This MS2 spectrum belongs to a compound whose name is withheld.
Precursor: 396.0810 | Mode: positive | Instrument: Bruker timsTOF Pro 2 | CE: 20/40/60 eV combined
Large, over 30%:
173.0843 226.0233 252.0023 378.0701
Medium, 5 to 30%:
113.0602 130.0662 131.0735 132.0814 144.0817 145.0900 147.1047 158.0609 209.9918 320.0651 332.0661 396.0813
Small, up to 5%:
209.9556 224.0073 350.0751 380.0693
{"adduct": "[M+H]+", "fragments": "378.0701 C18H21BrNO3+, 226.0233 C10H13BrN+, 173.0843 C11H11NO+", "formula": "C18H22BrNO4", "smiles": "CC1(C)CN(C(=O)C2(CC(=O)O)CCOCC2)c2cc(Br)ccc21"}
